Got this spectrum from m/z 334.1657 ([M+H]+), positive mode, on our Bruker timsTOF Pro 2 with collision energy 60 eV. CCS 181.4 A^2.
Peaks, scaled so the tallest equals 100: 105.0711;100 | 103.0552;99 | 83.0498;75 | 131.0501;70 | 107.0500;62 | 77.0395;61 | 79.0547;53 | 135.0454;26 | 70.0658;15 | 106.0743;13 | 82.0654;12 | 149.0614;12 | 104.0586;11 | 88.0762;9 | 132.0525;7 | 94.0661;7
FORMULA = C18H23NO5
GROUPS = carboxylic acid, amide, benzene ring, morpholine
SMILES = CC1CN(C(=O)CCc2ccc(C(=O)O)cc2)CC2(CCOC2)O1
NAME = 4-(3-{7-methyl-2,6-dioxa-9-azaspiro[4.5]decan-9-yl}-3-oxopropyl)benzoic acid
